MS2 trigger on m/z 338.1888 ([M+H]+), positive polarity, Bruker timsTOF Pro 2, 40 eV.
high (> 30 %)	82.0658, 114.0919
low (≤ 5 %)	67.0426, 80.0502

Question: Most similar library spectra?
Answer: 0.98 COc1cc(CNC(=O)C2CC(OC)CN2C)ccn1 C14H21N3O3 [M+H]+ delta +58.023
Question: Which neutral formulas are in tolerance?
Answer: C17H24FN3O3 (+4.0 ppm), C12H25ClFN7O (+6.6 ppm), C11H25FN7O2P (+7.1 ppm), C14H25F6NO (-7.4 ppm), C14H26ClF2N5 (-8.8 ppm); 31 CHNOPSFCl formulas within 10 ppm
Question: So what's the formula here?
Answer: C17H24FN3O3
Question: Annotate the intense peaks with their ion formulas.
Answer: 114.0919 C6H12NO+; 82.0658 C5H8N+
Question: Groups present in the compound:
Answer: amide, methoxy, tertiary amine, pyridine, piperidine, pyrrolidine, aryl fluoride
Question: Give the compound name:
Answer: 3-fluoro-2-({1-[(2S,4S)-4-methoxy-1-methylpyrrolidine-2-carbonyl]piperidin-4-yl}oxy)pyridine
Question: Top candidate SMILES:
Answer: COC1CC(C(=O)N2CCC(Oc3ncccc3F)CC2)N(C)C1
